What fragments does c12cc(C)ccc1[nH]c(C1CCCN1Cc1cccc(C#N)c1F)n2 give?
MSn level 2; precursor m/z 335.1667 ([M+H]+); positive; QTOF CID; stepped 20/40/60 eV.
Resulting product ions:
M/Z,intensity
203.099,1000
134.041,920
133.077,302
335.168,84
107.030,80
